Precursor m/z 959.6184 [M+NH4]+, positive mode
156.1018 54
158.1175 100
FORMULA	C53H83NO13
FRAGMENTS	158.1175 C8H16NO2+, 156.1018 C8H14NO2+
NAME	Seco Rapamycin ethyl ester
SMILES	CCOC(=O)C1CCCCN1C(=O)C(=O)C1(O)OC(CC(OC)C(C)=CC=CC=CC(C)CC(C)C(=O)C(OC)C(O)C(C)=CC(C)C(=O)C=CC(C)CC2CCC(O)C(OC)C2)CCC1C
INSTRUMENT	Orbitrap ID-X
COLLISION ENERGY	20% (normalized)
